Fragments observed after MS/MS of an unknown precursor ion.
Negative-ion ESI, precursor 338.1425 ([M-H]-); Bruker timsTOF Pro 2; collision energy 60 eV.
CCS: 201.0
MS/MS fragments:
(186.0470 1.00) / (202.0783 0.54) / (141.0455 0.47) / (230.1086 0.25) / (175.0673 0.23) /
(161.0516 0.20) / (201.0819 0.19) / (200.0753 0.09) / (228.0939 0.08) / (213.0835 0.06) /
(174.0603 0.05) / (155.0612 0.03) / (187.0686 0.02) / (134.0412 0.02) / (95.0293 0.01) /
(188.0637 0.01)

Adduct [M-H]- -> M = 338.1425 + 1.0073 = 339.1498 Da
Taking C18H18FN5O from the 43 candidates at 10 ppm (+0.7 ppm error, RDBE 12).
Breaking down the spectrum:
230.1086 C13H13FN3-, loss of C5H4N2O
202.0783 C11H9FN3-, loss of C7H8N2O
201.0819 C12H10FN2-, loss of C6H7N3O
186.0470 C10H5FN3-, loss of C8H12N2O
175.0673 C10H8FN2-, loss of C8H9N3O
161.0516 C9H6FN2-, loss of C9H11N3O
141.0455 C9H5N2-, loss of C9H12FN3O
What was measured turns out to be O=C(Cc1ccn[nH]1)N1CCCC1c1nc(-c2ccccc2F)c[nH]1, i.e. C18H18FN5O.
